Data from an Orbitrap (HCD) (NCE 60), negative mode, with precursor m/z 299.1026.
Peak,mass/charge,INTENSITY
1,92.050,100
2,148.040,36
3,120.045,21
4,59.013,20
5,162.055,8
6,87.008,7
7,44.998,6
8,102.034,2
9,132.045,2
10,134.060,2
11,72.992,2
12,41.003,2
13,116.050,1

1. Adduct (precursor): [M-H]-
2. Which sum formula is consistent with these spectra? C16H16N2O4
3. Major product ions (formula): 148.040 C8H6NO2-; 120.045 C7H6NO-; 92.050 C6H6N-
4. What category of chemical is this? Benzenoids > Benzene and substituted derivatives
5. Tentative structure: O=C(Nc1ccccc1)C(O)C(O)C(=O)Nc1ccccc1
